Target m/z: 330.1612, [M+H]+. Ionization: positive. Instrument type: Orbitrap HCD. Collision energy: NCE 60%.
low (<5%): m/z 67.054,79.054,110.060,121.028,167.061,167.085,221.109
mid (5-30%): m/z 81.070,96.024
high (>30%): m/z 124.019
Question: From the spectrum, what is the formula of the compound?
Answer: C18H20FN3O2
Question: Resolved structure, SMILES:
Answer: Cc1cccc(OCC2CCCN(C(=O)c3ccncc3F)C2)n1
